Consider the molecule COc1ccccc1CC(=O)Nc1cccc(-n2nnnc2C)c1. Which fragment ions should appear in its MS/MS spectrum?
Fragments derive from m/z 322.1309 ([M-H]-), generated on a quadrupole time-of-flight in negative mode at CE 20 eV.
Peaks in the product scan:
mass = [322.1318, 294.1263, 290.1054, 279.1141, 262.0989, 253.0988, 247.0861, 172.0517, 146.0725, 145.0645, 121.0656, 106.0428];
h = [100, 23, 10, 2, 7, 4, 6, 24, 13, 14, 5, 13];
ann = ["C17H16N5O2-", "", "C16H12N5O-", "", "", "", "", "", "", "", "C8H9O-", ""]
CCS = 179.6
